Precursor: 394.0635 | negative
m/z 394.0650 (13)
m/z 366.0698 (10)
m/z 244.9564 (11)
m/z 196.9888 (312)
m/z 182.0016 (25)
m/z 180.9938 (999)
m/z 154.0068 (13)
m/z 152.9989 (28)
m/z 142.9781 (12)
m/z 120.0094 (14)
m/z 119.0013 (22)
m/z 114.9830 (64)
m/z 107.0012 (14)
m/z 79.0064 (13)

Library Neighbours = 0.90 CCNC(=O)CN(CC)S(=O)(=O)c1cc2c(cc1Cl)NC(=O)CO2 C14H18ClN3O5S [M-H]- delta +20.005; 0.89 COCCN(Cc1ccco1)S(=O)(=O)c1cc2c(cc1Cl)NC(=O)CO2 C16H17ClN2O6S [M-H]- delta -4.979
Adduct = [M-H]-
Candidate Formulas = C17H18ClN3O4S (+0.3 ppm), C14H20F2N3O2PS2 (+1.3 ppm), C13H25ClF2NO2PS2 (-3.3 ppm), C13H16F6NO4P (-3.4 ppm), C20H17ClF3NS (-3.7 ppm); 94 CHNOPSFCl formulas within 5 ppm
Formula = C17H18ClN3O4S
Precursor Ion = C17H17ClN3O4S-
Fragments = 180.9938 C8H4ClNO2-
Groups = lactam, sulfonamide, benzene ring, pyridine, aryl chloride
Smiles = Clc1cc2c(cc1S(=O)(=O)N(Cc1ccccn1)C(C)C)OCC(=O)N2
Instrument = Orbitrap ID-X
Collision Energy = 45% (normalized)
